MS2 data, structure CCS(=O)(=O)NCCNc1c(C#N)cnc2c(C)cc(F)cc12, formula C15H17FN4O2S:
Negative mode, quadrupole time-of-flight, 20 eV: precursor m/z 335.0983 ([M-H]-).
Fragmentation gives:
108.013 | 0.040 C2H6NO2S-; 200.063 | 0.931 C11H7FN3-; 243.105 | 0.221 C13H12FN4-; 335.099 | 1.000 C15H16FN4O2S-
